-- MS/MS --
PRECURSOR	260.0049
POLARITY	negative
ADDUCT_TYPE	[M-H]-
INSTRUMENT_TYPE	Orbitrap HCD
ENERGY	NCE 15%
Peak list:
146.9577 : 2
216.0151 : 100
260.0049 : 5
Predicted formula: C9H11NO4S2
Can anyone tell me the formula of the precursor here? C9H10NO4S2-
Compound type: Thiophene carboxylic acids and derivatives
Which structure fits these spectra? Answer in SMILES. O=C(O)c1cc(S(=O)(=O)N2CCCC2)cs1
